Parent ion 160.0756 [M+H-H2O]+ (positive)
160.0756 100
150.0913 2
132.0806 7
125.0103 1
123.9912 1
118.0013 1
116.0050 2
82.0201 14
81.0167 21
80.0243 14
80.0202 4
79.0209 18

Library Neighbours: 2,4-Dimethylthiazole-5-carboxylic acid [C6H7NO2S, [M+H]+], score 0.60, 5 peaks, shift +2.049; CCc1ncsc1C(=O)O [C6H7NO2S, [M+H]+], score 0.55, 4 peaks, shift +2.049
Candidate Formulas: C10H11NO2 (-0.5 ppm), C5H12ClN5 (+4.3 ppm)
Formula: C10H11NO2
Smiles: O=C(O)c1ccc2c(c1)CCCN2
Instrument: Orbitrap ID-X
Collision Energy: NCE 20%
